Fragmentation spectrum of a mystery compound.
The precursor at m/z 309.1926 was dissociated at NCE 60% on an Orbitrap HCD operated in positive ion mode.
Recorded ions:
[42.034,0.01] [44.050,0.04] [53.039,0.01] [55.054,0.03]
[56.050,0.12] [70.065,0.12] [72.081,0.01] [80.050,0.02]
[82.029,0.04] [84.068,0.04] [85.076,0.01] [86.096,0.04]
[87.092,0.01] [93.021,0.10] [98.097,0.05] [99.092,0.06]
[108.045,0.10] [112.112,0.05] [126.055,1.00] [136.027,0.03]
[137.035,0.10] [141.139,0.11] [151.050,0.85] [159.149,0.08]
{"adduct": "[M+H]+", "formula": "C15H24N4O3", "smiles": "C1CN(CC(O)CC)CCN1C(=O)Nc1cccc(OC)n1"}
